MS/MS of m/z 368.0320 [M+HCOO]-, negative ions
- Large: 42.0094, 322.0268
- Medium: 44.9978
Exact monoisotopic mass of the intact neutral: 323.0341. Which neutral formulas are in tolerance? C9H16Cl2FNO6 (-0.2 ppm), C13H11Cl2N5O (-0.8 ppm), C7H12ClF2N3O7 (+1.9 ppm), C17H10NO4P (-2.9 ppm), C10H15FN3O2PS2 (+3.3 ppm); 46 CHNOPSFCl formulas within 5 ppm. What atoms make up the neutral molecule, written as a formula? C13H11Cl2N5O. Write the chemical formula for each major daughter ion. 322.0268 C13H10Cl2N5O-. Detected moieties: benzene ring; furan; aryl chloride. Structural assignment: Cn1nnnc1NCc1ccc(-c2ccc(Cl)cc2Cl)o1. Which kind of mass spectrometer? Orbitrap ID-X. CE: 20% (normalized).
